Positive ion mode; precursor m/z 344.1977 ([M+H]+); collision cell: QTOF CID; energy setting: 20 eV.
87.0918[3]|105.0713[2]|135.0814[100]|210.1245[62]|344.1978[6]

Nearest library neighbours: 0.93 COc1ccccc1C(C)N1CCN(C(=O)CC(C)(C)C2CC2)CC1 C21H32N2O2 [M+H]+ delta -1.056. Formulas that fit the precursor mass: C19H25N3O3 (+2.4 ppm), C9H23F2N9O3 (+3.6 ppm), C16H29ClF3NO (+4.2 ppm), C14H26ClN7O (+4.9 ppm), C13H26N7O2P (+5.4 ppm); 39 CHNOPSFCl formulas within 10 ppm. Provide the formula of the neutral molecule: C19H25N3O3. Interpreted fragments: 210.1245 C10H16N3O2+, 135.0814 C9H11O+, 87.0918 C4H11N2+. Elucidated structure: COc1ccccc1C(C)N1CCN(C(=O)Cc2cc(C)on2)CC1.
